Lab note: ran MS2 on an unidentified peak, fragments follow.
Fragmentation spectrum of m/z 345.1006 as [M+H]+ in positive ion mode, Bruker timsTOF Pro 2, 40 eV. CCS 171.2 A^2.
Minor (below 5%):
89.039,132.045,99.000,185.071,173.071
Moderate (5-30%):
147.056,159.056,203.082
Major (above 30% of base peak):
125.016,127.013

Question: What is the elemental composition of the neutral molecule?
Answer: C18H17ClN2O3
Question: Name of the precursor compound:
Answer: 2-{3-[(2-chlorophenyl)methoxy]-2-hydroxypropyl}-1,2-dihydrophthalazin-1-one
Question: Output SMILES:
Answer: O=c1c2ccccc2cnn1CC(O)COCc1ccccc1Cl
